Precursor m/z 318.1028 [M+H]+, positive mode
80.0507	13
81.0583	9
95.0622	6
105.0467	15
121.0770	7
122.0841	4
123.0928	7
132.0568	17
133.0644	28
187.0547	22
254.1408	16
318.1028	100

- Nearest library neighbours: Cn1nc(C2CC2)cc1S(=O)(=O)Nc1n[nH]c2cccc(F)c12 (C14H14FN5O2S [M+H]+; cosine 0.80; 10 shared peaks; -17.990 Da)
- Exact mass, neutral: 317.0946
- Which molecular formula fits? C14H15N5O2S
- For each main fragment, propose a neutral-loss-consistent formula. 187.0547 C7H11N2O2S+, 132.0568 C7H6N3+, 123.0928 C7H11N2+, 122.0841 C7H10N2+, 121.0770 C7H9N2+
- Deduced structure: Cn1nc(C2CC2)cc1S(=O)(=O)Nc1cccc2[nH]ncc12
- MS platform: Bruker timsTOF Pro 2
- CE: 20/40/60 eV combined
- Collision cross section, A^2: 169.2
